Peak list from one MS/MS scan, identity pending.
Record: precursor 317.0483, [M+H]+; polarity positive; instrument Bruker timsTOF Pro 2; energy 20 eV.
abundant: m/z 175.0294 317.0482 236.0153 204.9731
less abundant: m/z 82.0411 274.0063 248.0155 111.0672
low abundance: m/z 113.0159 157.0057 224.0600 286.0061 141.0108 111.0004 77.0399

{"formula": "C11H13ClN4O3S", "groups": "methoxy, sulfonamide, benzene ring, aryl chloride", "name": "5-chloro-2-methoxy-N-methyl-N-[(4H-1,2,4-triazol-3-yl)methyl]benzene-1-sulfonamide", "smiles": "COc1ccc(Cl)cc1S(=O)(=O)N(C)Cc1nnc[nH]1"}
